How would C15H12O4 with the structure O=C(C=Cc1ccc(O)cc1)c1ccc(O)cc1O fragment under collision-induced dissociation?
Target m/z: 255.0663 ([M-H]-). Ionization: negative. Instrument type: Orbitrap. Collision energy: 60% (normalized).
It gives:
# small
93.0341 [C6H5O-],135.0083 [C7H3O3-]
# medium
91.0185 [C6H3O-]
# large
119.0497 [C8H7O-]
